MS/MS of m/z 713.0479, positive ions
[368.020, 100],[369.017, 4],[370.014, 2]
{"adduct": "[2M+Na]+", "formula": "C14H13F2NO3S2", "rdbe": "8", "instrument": "Bruker timsTOF Pro 2", "collision_energy": "20/40/60 eV combined", "ccs": "238.0"}
